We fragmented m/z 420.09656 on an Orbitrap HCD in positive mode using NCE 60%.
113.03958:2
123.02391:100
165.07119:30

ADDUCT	[M+H]+
NEUTRAL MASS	419.0896
FORMULA	C21H23BrFNO2
FRAGMENTS	165.07119 C10H10FO+; 123.02391 C7H4FO+
CLASS	Carbonyl compounds
SMILES	O=C(CCCN1CCC(O)(c2ccc(Br)cc2)CC1)c1ccc(F)cc1
NAME	bromperidol
